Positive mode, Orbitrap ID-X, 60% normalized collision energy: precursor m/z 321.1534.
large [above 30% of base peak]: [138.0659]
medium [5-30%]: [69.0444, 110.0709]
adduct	[M+H]+
neutral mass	320.1460
formula	C13H19F3N4O2
precursor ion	C13H20F3N4O2+
fragments	138.0659 C6H8N3O+, 110.0709 C5H8N3+, 69.0444 C3H5N2+
smiles	Cc1cc(NC(=O)N2CCCC(O)(C(F)(F)F)CC2)n(C)n1
name	N-(1,3-dimethyl-1H-pyrazol-5-yl)-4-hydroxy-4-(trifluoromethyl)azepane-1-carboxamide
